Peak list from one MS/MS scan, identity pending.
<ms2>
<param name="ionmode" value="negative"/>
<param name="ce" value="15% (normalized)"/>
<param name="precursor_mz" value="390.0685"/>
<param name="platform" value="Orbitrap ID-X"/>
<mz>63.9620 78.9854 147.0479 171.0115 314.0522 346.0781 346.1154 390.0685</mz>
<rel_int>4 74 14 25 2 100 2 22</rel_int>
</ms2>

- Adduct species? [M-H]-
- What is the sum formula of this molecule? C15H21NO7S2
- Groups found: carboxylic acid, sulfone, methoxy, sulfonamide, benzene ring
- Elucidated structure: COc1ccc(S(=O)(=O)N2CCCC(S(C)(=O)=O)CC2)cc1C(=O)O
